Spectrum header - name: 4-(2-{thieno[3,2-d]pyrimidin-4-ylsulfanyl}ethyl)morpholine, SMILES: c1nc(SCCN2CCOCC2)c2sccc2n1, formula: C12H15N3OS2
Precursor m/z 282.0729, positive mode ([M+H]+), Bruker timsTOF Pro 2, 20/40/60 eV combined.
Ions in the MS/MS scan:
- Intense (> 30 %): 195.0050 [C8H7N2S2+],135.0015 [C6H3N2S+],114.0918 [C6H12NO+]
- Moderate (5–30 %): 282.0729 [C12H16N3OS2+],197.0014,70.0655 [C4H8N+]
- Faint (≤ 5 %): 141.9781,137.0168 [C6H5N2S+],107.9906,84.0809 [C5H10N+]
Collision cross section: 157.9
